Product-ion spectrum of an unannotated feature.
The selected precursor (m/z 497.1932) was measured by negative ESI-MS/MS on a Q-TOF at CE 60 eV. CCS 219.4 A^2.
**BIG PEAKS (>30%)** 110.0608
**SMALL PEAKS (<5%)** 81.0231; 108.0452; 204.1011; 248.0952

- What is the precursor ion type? [2M-H]-
- Composition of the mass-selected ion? C26H29N2O8-
- Formula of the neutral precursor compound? C13H15NO4
- Annotated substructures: carboxylic acid, amide, furan
- Predicted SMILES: Cc1oc(CNC(=O)C2CC=CC2)cc1C(=O)O
- So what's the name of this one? 5-{[(cyclopent-3-en-1-yl)formamido]methyl}-2-methylfuran-3-carboxylic acid
